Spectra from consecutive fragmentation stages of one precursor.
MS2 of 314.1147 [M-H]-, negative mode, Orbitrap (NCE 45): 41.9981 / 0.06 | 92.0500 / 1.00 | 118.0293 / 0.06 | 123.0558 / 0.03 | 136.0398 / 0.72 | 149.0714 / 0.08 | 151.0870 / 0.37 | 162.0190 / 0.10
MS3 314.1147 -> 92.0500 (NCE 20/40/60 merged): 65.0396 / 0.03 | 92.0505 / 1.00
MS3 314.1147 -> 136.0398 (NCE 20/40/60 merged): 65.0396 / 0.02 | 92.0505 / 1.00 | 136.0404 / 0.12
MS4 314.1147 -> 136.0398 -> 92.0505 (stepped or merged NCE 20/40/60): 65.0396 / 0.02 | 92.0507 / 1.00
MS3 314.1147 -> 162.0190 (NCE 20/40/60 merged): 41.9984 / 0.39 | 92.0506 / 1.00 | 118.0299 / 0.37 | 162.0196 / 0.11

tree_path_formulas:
C16H16N3O4- -(C10H10N2O4)-> C6H6N-
C16H16N3O4- -(C9H10N2O2)-> C7H6NO2- -(CO2)-> C6H6N-
C16H16N3O4- -(C8H12N2O)-> C8H4NO3-
State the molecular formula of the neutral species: C16H17N3O4. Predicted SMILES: CCc1n[nH]c(=O)c(C(=O)Nc2ccc(C(=O)O)cc2)c1CC.
